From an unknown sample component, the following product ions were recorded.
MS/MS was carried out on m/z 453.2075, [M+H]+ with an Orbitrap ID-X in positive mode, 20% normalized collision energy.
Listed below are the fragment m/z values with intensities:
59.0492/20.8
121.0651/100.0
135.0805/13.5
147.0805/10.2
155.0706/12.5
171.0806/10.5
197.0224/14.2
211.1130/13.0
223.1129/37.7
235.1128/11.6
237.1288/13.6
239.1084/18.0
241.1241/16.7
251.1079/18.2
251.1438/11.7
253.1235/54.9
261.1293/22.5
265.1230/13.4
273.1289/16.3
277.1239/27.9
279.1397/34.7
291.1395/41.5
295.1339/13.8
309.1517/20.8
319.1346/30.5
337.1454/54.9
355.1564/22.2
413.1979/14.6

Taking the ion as [M+H]+, the neutral mass is 453.2075 - 1.0073 = 452.2002 Da.
Filtering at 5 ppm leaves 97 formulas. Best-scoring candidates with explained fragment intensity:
C20H29FN6O3S -0.8 ppm, 95%
C15H30ClFN10OS +1.1 ppm, 95%
C13H29N10O6P -1.5 ppm, 93%
C24H30F2O6 -1.8 ppm, 96%
Scoring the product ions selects C24H30F2O6 (mass error -1.8 ppm, RDBE 9).
Identify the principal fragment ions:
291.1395 C17H20FO3+, loss of C7H11FO3
279.1397 C13H21F2O4+, loss of C11H10O2
277.1239 C16H18FO3+, loss of C8H13FO3
261.1293 C13H19F2O3+, loss of C11H12O3
253.1235 C14H18FO3+, loss of C10H13FO3
223.1129 C13H16FO2+, loss of C11H15FO4
121.0651 C8H9O+, loss of C16H22F2O5
Answer: Fluocinolone acetonide; C24H30F2O6; CC1(C)OC2CC3C4CC(F)C5=CC(=O)C=CC5(C)C4(F)C(O)CC3(C)C2(C(=O)CO)O1
Is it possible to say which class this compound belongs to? Hydroxysteroids
